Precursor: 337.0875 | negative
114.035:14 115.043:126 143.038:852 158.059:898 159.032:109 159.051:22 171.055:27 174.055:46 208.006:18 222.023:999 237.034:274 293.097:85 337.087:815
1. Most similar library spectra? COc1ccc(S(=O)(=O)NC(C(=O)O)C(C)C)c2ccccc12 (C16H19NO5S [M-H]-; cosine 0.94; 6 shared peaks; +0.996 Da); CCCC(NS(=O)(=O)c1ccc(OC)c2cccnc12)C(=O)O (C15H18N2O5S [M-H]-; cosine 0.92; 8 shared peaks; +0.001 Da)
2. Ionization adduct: [M-H]-
3. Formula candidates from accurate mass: C10H13F3N6O4 (-0.8 ppm), C15H18N2O5S (+3.4 ppm), C11H22F3O4PS (+5.7 ppm); 93 CHNOPSFCl formulas within 10 ppm
4. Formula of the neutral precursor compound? C15H18N2O5S
5. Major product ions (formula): 293.097 C14H17N2O3S-, 237.034 C10H9N2O3S-, 222.023 C10H8NO3S-, 158.059 C10H8NO-, 115.043 C8H5N-
6. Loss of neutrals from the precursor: CO2 (carbon dioxide) to 293.097
7. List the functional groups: carboxylic acid; methoxy; sulfonamide; benzene ring; pyridine
8. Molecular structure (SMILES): COc1ccc(S(=O)(=O)NC(C(=O)O)C(C)C)c2ncccc12
9. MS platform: Bruker timsTOF Pro 2
10. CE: stepped 20/40/60 eV
11. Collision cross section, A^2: 178.1
